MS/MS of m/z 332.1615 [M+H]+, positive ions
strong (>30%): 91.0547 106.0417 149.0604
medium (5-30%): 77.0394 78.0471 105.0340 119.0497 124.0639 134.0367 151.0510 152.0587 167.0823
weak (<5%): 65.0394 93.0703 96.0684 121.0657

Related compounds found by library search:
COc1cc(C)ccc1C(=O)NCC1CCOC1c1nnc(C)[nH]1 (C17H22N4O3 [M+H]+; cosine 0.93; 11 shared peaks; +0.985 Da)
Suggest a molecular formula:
C17H21N3O4
Interpreted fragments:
149.0604 C9H9O2+, 105.0340 C7H5O+, 91.0547 C7H7+
Class-specific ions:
105.0340 = benzoyl; 77.0394 = phenyl
Functional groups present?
amide; methoxy; benzene ring; pyrimidine
Can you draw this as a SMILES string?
COc1cc(C)ccc1C(=O)NC(C)(C)c1ncc(OC)c(=O)[nH]1
Instrument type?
Bruker timsTOF Pro 2
CE:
60 eV
CCS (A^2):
182.0
